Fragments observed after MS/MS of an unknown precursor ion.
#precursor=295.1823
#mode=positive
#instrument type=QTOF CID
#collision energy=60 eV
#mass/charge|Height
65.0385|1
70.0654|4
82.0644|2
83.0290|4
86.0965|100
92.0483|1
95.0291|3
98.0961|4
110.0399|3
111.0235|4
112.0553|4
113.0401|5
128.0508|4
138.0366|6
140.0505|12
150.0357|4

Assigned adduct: [M+H]+. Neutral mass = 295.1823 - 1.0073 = 294.1750 Da.
For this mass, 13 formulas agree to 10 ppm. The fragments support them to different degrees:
C16H23FN2O2 +2.3 ppm, 98%
C16H26N2OS -5.3 ppm, 80%
C19H22N2O +6.2 ppm, 87%
C9H20F2N8O +7.5 ppm, 79%
C16H23FN2O2 explains m/z 138.0366 as C7H5FNO+, a fragment for which C19H22N2O has no subformula.
Most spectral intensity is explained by C16H23FN2O2; it sits at +2.3 ppm with RDBE 6.
Which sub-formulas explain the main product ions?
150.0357 C8H5FNO+, loss of C8H19NO
140.0505 C7H7FNO+, loss of C9H17NO
138.0366 C7H5FNO+, loss of C9H19NO
128.0508 C6H7FNO+, loss of C10H17NO
113.0401 C6H6FO+, loss of C10H18N2O
112.0553 C6H7FN+, loss of C10H17NO2
98.0961 C6H12N+, loss of C10H12FNO2
86.0965 C5H12N+, loss of C11H12FNO2
83.0290 C5H4F+, loss of C11H20N2O2
It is N-[2-(cyclopropylmethoxy)-4-fluorophenyl]-2-[methyl(propan-2-yl)amino]acetamide, C16H23FN2O2; SMILES string C(C(=O)Nc1ccc(F)cc1OCC1CC1)N(C)C(C)C.
